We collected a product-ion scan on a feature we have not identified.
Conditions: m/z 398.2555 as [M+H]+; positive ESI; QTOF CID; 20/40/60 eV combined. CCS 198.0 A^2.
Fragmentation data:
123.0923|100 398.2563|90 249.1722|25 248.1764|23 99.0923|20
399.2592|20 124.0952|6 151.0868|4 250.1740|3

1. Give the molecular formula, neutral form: C22H31N5O2
2. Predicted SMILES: Cc1cccc(NC(=O)CN2CCN(C(=O)Cc3c(C)nn(C)c3C)CC2)c1C
